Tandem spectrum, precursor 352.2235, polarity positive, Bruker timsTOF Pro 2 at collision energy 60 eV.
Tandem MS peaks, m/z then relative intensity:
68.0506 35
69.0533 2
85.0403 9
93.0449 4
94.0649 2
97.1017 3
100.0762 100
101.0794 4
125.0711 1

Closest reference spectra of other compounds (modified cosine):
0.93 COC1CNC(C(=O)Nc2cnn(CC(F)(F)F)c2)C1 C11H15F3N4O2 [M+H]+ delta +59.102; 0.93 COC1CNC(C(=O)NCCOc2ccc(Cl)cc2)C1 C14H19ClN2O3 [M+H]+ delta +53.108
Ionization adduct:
[M+H]+
Write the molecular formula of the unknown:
C18H29N3O4
Which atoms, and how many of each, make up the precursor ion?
C18H30N3O4+
Assign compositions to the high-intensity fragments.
100.0762 C5H10NO+, 93.0449 C5H5N2+, 85.0403 C3H5N2O+, 68.0506 C4H6N+
Substructure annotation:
amide, methoxy, pyrrolidine
Proposed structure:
COC1CC(c2nnc(C)o2)N(C(=O)C(C)OC2CCCC(C)C2)C1
Can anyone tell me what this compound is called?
1-[(2R,4R)-4-methoxy-2-(5-methyl-1,3,4-oxadiazol-2-yl)pyrrolidin-1-yl]-2-[(3-methylcyclohexyl)oxy]propan-1-one
